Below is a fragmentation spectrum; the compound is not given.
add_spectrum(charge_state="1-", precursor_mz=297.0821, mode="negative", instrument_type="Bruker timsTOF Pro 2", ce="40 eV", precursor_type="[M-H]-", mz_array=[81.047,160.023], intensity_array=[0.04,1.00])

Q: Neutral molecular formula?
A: C15H14N4OS
Q: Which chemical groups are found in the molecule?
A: amide; benzene ring; pyrazole; thiazole
Q: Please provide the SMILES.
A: c1(C)cc(CNC(=O)c2cnc(-c3ccccc3)s2)[nH]n1
